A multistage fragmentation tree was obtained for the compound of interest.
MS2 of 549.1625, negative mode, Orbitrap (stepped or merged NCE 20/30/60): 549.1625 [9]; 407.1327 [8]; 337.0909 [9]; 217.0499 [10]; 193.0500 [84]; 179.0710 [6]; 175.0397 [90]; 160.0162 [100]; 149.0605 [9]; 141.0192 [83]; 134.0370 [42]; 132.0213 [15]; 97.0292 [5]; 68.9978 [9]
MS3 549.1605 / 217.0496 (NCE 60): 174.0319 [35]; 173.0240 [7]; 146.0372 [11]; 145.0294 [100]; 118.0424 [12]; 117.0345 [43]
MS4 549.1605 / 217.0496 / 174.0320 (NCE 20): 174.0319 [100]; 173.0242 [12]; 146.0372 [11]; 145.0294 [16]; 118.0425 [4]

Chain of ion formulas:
C26H29O13-, minus C14H20O9 gives C12H9O4-, minus C2H3O gives C10H6O3-
- Which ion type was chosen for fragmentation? [M-H]-
- Neutral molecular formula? C26H30O13
- Annotated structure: c1c(C=CC(=O)OC2C(O)C(CO)OC(OC3OC=C4C(=O)OCCC4(O)C3C=C)C2O)ccc(O)c1OC
